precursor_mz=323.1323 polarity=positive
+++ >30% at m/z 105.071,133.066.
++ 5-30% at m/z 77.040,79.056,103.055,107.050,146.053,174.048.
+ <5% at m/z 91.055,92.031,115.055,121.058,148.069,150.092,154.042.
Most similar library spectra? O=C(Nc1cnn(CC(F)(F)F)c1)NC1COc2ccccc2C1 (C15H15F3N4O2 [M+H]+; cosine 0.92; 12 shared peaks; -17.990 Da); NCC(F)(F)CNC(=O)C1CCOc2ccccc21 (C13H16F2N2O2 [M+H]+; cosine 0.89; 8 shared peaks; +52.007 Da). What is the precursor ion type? [M+H]+. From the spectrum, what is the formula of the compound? C15H16F2N4O2. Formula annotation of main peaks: 174.048 C6H6F2N3O+; 150.092 C9H12NO+; 146.053 C5H6F2N3+. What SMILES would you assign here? O=C(Nc1cnn(CC(F)F)c1)NC1COc2ccccc2C1. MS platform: Bruker timsTOF Pro 2. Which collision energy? 40 eV. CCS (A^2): 173.7.
